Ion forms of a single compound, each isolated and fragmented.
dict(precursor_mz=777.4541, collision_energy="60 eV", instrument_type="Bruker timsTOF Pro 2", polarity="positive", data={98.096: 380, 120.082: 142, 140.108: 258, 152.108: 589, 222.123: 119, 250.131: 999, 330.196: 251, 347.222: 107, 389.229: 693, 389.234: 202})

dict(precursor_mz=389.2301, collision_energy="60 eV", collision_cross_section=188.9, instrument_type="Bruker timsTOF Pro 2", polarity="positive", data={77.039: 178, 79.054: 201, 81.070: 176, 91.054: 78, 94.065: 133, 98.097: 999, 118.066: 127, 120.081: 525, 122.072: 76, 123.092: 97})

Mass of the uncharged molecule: 388.2234 from 777.4541 as [2M+H]+; 388.2228 from 389.2301 as [M+H]+.
FORMULA: C19H28N6O3
FRAGMENTS: from the [M+H]+ precursor, 120.081 C8H10N+; 98.097 C6H12N+; 81.070 C6H9+; 79.054 C6H7+; 77.039 C6H5+
SMILES: COCCn1nnc2c1CC(c1nc(C3(NC(C)=O)CCCCC3)no1)CC2
